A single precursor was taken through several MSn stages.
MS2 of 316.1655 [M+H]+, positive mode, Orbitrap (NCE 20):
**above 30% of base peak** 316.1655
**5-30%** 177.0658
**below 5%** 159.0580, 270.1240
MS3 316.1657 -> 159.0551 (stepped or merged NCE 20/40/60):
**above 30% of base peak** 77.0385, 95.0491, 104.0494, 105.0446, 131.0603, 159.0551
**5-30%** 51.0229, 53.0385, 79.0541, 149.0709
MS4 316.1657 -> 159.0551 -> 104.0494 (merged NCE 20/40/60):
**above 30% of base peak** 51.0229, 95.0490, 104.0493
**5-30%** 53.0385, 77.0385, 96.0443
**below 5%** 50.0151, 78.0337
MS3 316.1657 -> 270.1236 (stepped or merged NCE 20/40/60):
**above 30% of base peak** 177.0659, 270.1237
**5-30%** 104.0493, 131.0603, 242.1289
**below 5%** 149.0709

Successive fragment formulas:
C17H22N3O3+ -(C8H15NO2)-> C9H7N2O+ -(C2HNO)-> C7H6N+
C17H22N3O3+ -(C2H6O)-> C15H16N3O2+
Top-ranked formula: C17H21N3O3. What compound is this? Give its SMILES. CCOC(=O)C1CCN(C(=O)c2cn3cc(C)ccc3n2)CC1.
